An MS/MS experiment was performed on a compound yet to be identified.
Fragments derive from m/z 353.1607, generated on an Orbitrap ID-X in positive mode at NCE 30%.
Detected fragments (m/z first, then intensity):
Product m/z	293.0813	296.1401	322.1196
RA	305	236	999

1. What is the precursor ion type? [M+H]+
2. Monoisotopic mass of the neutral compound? 352.1535
3. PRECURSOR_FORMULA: C19H21N4O3+
4. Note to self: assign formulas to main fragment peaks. 322.1196 C18H16N3O3+; 296.1401 C17H18N3O2+
5. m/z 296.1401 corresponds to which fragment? C17H18N3O2+
6. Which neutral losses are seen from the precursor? CH5N (methylamine) to 322.1196
7. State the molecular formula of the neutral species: C19H20N4O3
8. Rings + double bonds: 12
9. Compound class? Benzodiazepines
10. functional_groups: aniline nitrogen, urea, benzene ring
11. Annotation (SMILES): CNC(=O)N1N=C(c2ccc(N)cc2)c2cc3c(cc2CC1C)OCO3
